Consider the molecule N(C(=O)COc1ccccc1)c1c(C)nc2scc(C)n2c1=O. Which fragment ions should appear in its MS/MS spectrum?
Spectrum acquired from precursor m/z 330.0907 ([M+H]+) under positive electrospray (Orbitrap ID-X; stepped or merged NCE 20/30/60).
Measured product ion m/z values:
major (over 30%): 107.049 / 139.032 / 194.038 / 208.054 / 236.049 / 312.081 / 330.091
moderate (5 to 30%): 151.032
